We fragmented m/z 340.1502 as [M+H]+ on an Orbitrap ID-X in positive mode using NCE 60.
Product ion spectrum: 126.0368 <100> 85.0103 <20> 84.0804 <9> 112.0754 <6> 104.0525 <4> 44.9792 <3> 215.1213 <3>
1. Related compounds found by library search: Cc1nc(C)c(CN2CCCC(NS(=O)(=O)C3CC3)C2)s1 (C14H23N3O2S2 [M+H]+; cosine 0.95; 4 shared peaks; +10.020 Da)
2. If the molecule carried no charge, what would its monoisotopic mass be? 339.1439
3. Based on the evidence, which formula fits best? C16H25N3OS2
4. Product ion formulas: 126.0368 C6H8NS+; 112.0754 C6H10NO+; 104.0525 C4H10NS+; 85.0103 C4H5S+; 84.0804 C5H10N+
5. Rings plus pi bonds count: 6
6. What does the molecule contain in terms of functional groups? amide; tertiary amine; thioether; piperidine; thiazole
7. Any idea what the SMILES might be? Cc1nc(C)c(CN2CCCC(C(=O)N3CCSCC3)C2)s1
